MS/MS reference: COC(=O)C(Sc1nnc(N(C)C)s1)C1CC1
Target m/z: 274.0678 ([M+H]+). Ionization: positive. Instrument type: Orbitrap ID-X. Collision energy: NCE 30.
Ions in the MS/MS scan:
strong (> 30 %): 81.033 [C5H5O+], 113.060 [C6H9O2+], 162.016 [C4H8N3S2+], 53.039 [C4H5+], 71.049 [C4H7O+]
medium (5–30 %): 88.022, 242.042 [C9H12N3OS2+], 85.065 [C5H9O+]
